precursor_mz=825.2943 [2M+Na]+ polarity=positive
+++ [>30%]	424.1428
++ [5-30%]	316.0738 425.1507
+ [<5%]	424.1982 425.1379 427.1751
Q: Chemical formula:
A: C19H23N5O3S
Q: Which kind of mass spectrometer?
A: Bruker timsTOF Pro 2
Q: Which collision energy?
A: 60 eV
Q: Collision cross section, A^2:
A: 257.9
